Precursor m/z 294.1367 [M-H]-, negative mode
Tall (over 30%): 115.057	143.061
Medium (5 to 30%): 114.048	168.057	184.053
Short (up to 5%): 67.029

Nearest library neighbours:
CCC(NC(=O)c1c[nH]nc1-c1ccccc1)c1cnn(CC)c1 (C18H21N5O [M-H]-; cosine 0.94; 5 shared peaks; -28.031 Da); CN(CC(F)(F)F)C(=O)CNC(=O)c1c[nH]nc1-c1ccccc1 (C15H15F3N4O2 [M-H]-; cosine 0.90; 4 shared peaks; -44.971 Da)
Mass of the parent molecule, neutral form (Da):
295.1433
Formula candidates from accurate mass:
C16H17N5O (+2.3 ppm), C12H22FNO6 (+2.9 ppm), C12H25NO5S (-4.6 ppm); 20 CHNOPSFCl formulas within 10 ppm
So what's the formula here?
C16H17N5O
Structure, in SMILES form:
O=C(NCCCn1cccn1)c1c[nH]nc1-c1ccccc1
Instrument:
Bruker timsTOF Pro 2
Which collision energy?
60 eV
CCS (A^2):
185.7
